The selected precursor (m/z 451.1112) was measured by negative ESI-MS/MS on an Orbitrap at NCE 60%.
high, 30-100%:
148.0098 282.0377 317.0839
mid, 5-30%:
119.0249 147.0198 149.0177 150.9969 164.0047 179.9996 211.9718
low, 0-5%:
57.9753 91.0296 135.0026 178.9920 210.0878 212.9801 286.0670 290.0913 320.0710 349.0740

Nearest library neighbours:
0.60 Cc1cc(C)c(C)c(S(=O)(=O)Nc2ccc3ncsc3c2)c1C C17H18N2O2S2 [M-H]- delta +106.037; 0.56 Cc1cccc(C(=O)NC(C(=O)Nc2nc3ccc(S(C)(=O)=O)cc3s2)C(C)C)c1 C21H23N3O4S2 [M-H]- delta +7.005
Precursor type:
[M-H]-
How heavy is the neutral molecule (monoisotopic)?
452.1188
Which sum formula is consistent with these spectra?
C19H24N4O5S2
Identify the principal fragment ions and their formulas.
282.0377 C11H12N3O2S2-, 149.0177 C7H5N2S-, 148.0098 C7H4N2S-
What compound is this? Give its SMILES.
COCCN1CC(C(=O)Nc2nc3ccc(S(=O)(=O)N4CCCC4)cc3s2)CC1=O
